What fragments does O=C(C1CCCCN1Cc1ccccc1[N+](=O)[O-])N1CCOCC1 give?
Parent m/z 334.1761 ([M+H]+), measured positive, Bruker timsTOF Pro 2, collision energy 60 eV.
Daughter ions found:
strong (>30%): 78.047 136.040
medium (5-30%): 84.081 77.039 105.034
weak (<5%): 172.112 131.073 108.045 130.066 185.108 131.061 219.113
